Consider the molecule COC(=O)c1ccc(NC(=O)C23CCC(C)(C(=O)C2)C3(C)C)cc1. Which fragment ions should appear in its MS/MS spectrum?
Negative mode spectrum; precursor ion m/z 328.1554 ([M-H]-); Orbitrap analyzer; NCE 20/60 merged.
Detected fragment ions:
DOMINANT (>30%)	150.056; 328.155
INTERMEDIATE (5-30%)	135.032; 151.112
MINOR (<5%)	91.042; 149.097
